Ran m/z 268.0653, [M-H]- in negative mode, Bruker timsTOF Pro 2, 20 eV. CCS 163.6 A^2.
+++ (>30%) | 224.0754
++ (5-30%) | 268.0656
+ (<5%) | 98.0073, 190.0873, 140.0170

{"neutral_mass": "269.0722", "candidate_formulas": "C12H15NO4S (+1.5 ppm), C15H12ClN3 (+2.2 ppm), C14H17Cl2N (-4.6 ppm); 23 CHNOPSFCl formulas within 10 ppm", "formula": "C12H15NO4S", "fragments": "224.0754 C11H14NO2S-, 140.0170 C6H6NOS-, 98.0073 C4H4NS-", "neutral_losses": "CO2 (carbon dioxide) to 224.0754", "rdbe": "6", "smiles": "O=C(O)c1csc(NC(=O)CC2CCOCC2)c1"}
